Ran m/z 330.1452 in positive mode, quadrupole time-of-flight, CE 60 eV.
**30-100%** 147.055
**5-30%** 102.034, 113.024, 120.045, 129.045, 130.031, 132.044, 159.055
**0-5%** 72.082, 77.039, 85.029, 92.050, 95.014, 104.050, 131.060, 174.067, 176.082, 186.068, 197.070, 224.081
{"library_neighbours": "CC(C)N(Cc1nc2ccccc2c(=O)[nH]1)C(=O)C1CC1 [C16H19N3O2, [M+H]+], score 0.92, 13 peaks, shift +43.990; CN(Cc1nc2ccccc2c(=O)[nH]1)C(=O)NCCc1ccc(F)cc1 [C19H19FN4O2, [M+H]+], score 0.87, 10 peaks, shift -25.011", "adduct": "[M+H]+", "candidate_formulas": "C17H19N3O4 (+1.1 ppm), C10H16F5N7 (-2.5 ppm), C12H28ClN3OS2 (+5.1 ppm); 48 CHNOPSFCl formulas within 10 ppm", "formula": "C17H19N3O4", "fragments": "147.055 C8H7N2O+, 132.044 C8H6NO+, 129.045 C8H5N2+, 120.045 C7H6NO+, 113.024 C5H5O3+", "diagnostic_ions": "77.039 = phenyl", "groups": "carboxylic acid; amide; benzene ring; pyrimidine", "smiles": "[nH]1c(CN(C(=O)C2CC2C(=O)O)C(C)C)nc2ccccc2c1=O"}
